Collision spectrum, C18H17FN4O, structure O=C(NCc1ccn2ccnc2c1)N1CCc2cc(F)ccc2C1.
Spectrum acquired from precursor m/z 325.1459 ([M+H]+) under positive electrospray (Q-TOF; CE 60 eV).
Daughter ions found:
174.0669 366 C9H8N3O+
132.0688 999 C8H8N2+
131.0609 98 C8H7N2+
119.0607 21 C7H7N2+
118.0530 23 C7H6N2+
CCS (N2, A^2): 171.3
